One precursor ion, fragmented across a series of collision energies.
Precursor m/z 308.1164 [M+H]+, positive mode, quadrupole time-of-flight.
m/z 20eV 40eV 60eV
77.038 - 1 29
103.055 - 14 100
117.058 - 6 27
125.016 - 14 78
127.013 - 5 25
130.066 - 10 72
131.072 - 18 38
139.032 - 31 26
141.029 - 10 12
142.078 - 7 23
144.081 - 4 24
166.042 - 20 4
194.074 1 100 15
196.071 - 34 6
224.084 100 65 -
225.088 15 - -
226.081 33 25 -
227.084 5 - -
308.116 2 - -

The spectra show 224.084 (C12H15ClNO+) as the strongest signal at low energy, with 103.055 (C8H7+) taking its place at high energy.
FRAGMENTS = 224.084 C12H15ClNO+, 194.074 C11H13ClN+, 166.042 C9H9ClN+, 144.081 C10H10N+, 142.078 C11H10+, 139.032 C8H8Cl+, 131.072 C9H9N+, 130.066 C9H8N+
FORMULA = C15H18ClN3O2
SMILES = Cc1nnc(CN2CC(c3cccc(Cl)c3)OCC2C)o1
